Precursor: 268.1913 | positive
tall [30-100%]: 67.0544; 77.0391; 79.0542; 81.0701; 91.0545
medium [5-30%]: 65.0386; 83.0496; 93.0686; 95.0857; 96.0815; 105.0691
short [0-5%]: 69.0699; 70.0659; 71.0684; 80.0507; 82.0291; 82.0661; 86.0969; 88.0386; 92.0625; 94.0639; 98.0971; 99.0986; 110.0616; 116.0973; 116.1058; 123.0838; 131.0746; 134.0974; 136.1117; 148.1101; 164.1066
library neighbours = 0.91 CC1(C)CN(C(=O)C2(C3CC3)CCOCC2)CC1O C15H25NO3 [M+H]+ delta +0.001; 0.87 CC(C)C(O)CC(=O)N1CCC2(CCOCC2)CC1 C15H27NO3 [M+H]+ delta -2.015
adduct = [M+H]+
candidate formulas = C8H25N7OS (-0.4 ppm), C15H25NO3 (+2.2 ppm), C9H26N5O2P (+6.0 ppm); 8 CHNOPSFCl formulas within 10 ppm
formula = C15H25NO3
smiles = O=C(N1CCCC(CO)C1)C1(C2CC2)CCOCC1
instrument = Bruker timsTOF Pro 2
collision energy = 60 eV
ccs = 157.9
